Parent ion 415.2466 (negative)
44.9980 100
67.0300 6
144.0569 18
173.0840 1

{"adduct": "[M+HCOO]-", "formula": "C20H30N6O", "precursor_ion": "C21H31N6O3-", "fragments": "144.0569 C8H6N3-; 67.0300 C3H3N2-", "groups": "tertiary amine, urea, pyridine, imidazole", "smiles": "CN(C)C(CNC(=O)NCc1ccc(-n2ccnc2)nc1)C1CCCCC1", "instrument": "Orbitrap ID-X", "collision_energy": "NCE 60"}
